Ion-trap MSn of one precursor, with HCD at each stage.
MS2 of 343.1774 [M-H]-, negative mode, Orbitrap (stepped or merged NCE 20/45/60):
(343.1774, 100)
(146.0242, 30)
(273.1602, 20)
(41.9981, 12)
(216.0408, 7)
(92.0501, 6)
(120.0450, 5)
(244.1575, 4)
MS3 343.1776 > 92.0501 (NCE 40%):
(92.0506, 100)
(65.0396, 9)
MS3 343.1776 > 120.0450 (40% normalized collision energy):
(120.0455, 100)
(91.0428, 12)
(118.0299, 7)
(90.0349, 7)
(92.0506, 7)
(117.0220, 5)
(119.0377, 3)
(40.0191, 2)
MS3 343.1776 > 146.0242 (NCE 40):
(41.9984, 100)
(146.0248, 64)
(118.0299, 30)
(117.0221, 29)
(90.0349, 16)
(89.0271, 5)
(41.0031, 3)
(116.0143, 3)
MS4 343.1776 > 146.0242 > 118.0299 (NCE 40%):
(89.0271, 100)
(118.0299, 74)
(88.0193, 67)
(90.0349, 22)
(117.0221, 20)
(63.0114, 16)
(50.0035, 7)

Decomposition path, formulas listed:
C18H23N4O3- -(C12H17N3O3)-> C6H6N-
C18H23N4O3- -(C11H17N3O2)-> C7H6NO-
C18H23N4O3- -(C10H19N3O)-> C8H4NO2- -(CO)-> C7H4NO-
Suggest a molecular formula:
C18H24N4O3
Tentative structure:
CC1CCN(C(=O)Nc2ccc(C3=NNC(=O)CO3)cc2)CC1(C)C
